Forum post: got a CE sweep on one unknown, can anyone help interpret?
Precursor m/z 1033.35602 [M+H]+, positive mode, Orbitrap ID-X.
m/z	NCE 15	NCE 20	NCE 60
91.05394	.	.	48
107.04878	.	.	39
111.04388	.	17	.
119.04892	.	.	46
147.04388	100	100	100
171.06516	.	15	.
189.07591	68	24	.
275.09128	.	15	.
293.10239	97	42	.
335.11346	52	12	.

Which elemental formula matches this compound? C49H60O24
Likely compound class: Organooxygen compounds / Carbohydrates and carbohydrate conjugates
Best-matching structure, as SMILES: CC(=O)OC1C(C)OC(OC2C(C)OC(OC3C(C)OC(c4c(O)cc(OC5OC(CO)C(O)C5O)c(C(=O)CCc5ccc(O)cc5)c4O)C(O)C3O)C(O)C2OC(=O)C=Cc2ccc(O)cc2)C(O)C1O
